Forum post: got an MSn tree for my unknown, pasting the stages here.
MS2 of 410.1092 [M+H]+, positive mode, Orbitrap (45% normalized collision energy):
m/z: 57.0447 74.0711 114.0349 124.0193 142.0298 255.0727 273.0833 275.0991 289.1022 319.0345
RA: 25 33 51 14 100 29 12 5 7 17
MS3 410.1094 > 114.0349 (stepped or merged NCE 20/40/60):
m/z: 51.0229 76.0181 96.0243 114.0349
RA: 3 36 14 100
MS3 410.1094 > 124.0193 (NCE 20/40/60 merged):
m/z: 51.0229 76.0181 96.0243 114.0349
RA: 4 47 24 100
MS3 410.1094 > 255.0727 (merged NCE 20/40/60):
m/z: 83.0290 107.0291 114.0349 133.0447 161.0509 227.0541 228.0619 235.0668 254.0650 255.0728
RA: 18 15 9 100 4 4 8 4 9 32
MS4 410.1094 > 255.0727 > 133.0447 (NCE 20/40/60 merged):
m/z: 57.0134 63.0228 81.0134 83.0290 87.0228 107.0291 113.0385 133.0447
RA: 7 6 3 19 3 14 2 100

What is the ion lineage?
C17H18F2N5O3S+ -(C11H15FN4O2S)-> C6H3FNO+
C17H18F2N5O3S+ -(C2H9N3O3S)-> C15H9F2N2+ -(C6H3FN2)-> C9H6F+
Formula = C17H17F2N5O3S
Class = Benzene and substituted derivatives / Anilides
Smiles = CN1C(N)=NC(C)(c2cc(NC(=O)c3ccc(F)cn3)ccc2F)CS1(=O)=O
Name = Verubecestat
